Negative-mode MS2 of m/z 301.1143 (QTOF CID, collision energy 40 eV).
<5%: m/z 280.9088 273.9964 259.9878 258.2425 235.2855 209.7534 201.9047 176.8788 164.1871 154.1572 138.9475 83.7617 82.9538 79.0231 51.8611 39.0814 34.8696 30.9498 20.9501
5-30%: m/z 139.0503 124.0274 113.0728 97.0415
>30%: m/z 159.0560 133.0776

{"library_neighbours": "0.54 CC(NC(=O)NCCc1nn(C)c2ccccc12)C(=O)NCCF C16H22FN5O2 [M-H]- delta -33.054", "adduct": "[M-H]-", "formula": "C12H19FN4O2S", "fragments": "139.0503 C6H7N2O2-, 124.0274 C5H4N2O2-, 113.0728 C5H9N2O-", "groups": "amide; urea; thiazole", "smiles": "CCC(NC(=O)NC(C)C(=O)NCCF)c1nccs1", "name": "N-(2-fluoroethyl)-2-({[1-(1,3-thiazol-2-yl)propyl]carbamoyl}amino)propanamide"}
